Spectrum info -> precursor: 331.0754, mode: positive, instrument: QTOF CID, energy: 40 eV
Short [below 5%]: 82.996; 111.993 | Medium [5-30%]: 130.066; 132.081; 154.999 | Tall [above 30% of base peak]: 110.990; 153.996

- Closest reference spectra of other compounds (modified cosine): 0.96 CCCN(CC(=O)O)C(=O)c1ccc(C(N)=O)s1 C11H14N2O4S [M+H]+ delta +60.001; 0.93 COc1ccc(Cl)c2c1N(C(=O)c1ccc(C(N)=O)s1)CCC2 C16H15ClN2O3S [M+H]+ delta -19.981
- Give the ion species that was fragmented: [M+H]+
- Neutral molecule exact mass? 330.0674
- Which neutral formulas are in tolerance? C16H14N2O4S (+2.1 ppm), C9H11FN8O3S (+6.8 ppm), C9H19N2O7PS (+9.3 ppm); 93 CHNOPSFCl formulas within 10 ppm
- Which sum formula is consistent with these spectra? C16H14N2O4S
- Substructure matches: carboxylic acid, amide, benzene ring, thiophene
- Annotated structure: NC(=O)c1ccc(C(=O)N2Cc3ccccc3CC2C(=O)O)s1
